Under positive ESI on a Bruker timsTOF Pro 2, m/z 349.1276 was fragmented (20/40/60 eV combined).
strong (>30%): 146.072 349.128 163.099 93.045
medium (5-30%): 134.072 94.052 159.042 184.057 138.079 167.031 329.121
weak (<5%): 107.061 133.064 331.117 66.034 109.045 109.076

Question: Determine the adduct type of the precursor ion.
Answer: [M+H]+
Question: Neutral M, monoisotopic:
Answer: 348.1198
Question: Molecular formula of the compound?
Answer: C17H15F3N4O
Question: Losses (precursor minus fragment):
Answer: FH (hydrogen fluoride) to 329.121
Question: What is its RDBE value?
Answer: 11
Question: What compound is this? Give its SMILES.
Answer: O=C(Cc1cccc(C(F)(F)F)c1)NCCc1nnc2ccccn12
